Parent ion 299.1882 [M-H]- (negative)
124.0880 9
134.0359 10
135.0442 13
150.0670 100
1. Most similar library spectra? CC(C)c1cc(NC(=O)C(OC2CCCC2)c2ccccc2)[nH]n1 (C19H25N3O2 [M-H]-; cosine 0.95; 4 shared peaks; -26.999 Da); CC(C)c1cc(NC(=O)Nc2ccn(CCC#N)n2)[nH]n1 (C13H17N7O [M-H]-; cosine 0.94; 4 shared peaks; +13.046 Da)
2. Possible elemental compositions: C17H24N4O (+1.5 ppm), C17H32S2 (+3.1 ppm), C16H29ClN2O (-4.5 ppm); 11 CHNOPSFCl formulas within 10 ppm
3. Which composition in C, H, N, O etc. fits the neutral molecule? C17H24N4O
4. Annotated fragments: 150.0670 C7H8N3O-, 135.0442 C6H5N3O-, 134.0359 C6H4N3O-
5. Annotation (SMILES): CCN(C)C(C(=O)Nc1cc(C(C)C)n[nH]1)c1ccccc1
6. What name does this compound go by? 2-[ethyl(methyl)amino]-2-phenyl-N-[3-(propan-2-yl)-1H-pyrazol-5-yl]acetamide
7. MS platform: Bruker timsTOF Pro 2
8. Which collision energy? 40 eV
9. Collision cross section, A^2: 192.9
